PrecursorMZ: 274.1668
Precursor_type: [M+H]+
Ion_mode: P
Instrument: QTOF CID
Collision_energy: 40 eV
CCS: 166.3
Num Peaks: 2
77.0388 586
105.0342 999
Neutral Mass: 273.1590
Candidate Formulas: C14H19N5O (+2.1 ppm), C11H20FN5O2 (-2.1 ppm), C14H27NS2 (+3.8 ppm); 9 CHNOPSFCl formulas within 10 ppm
Formula: C14H19N5O
Fragments: 105.0342 C7H5O+; 77.0388 C6H5+
Smiles: CCCCn1nnc(CN(C)C(=O)c2ccccc2)n1
